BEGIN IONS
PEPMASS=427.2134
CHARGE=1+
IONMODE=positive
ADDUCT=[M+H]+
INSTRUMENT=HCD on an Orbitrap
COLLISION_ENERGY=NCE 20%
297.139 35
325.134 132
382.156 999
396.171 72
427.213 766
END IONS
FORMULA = C26H26N4O2
FRAGMENTS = 396.171 C25H22N3O2+, 382.156 C24H20N3O2+, 325.134 C22H17N2O+, 297.139 C21H17N2+
RDBE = 16
GROUPS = amide; tertiary amine; benzene ring; indole
SMILES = c1(C(=Nc2cccc(CN(C)C)c2)c2c(O)[nH]c3cc(C(=O)NC)ccc23)ccccc1
NAME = MEK inhibitor
